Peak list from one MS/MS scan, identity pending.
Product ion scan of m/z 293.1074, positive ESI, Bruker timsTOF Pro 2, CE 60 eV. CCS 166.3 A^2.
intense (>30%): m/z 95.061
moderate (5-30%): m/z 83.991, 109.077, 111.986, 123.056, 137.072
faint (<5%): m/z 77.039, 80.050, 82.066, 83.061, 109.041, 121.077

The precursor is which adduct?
[M+H]+
Neutral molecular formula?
C13H16N4O2S
Enter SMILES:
Cn1cc(C2OCCCC2NC(=O)c2cscn2)cn1
